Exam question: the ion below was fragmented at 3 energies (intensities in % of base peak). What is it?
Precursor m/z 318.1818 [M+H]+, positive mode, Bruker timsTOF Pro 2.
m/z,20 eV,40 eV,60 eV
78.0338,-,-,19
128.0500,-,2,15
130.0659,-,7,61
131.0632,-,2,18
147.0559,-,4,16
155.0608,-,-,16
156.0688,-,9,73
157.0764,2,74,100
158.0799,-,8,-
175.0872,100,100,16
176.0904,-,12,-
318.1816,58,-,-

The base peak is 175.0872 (C10H11N2O+) when the collision energy is low and 157.0764 (C10H9N2+) when it is high.
FRAGMENTS	175.0872 C10H11N2O+; 157.0764 C10H9N2+; 156.0688 C10H8N2+; 155.0608 C10H7N2+; 147.0559 C8H7N2O+; 130.0659 C9H8N+; 128.0500 C9H6N+; 78.0338 C5H4N+
FORMULA	C17H23N3O3
SMILES	c1ccnc(N2CCCC2)c1C(=O)NC1CCC(C(=O)O)CC1
